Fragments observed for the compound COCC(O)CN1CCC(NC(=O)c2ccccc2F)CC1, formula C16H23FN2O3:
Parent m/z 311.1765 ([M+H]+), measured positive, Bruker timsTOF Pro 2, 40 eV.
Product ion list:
**0-5%** 96.081 [C6H10N+], 178.067 [C10H9FNO+], 311.176 [C16H24FN2O3+], 140.108 [C8H14NO+], 84.081 [C5H10N+], 279.150 [C15H20FN2O2+]
**5-30%** 172.134 [C9H18NO2+], 192.083 [C11H11FNO+], 206.099 [C12H13FNO+], 122.097 [C8H12N+]
**30-100%** 98.097 [C6H12N+], 123.025 [C7H4FO+]
